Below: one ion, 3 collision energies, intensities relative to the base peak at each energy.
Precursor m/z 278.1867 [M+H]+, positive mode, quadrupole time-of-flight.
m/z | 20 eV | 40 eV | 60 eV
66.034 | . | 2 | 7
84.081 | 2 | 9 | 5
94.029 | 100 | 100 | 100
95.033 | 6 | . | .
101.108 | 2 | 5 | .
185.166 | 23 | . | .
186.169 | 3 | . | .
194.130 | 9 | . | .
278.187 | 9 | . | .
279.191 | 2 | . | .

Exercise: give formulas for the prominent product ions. 185.166 C10H21N2O+, 94.029 C5H4NO+. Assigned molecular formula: C15H23N3O2. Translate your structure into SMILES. CC(C)CC(=O)N1CCC(NC(=O)c2cc[nH]c2)CC1.
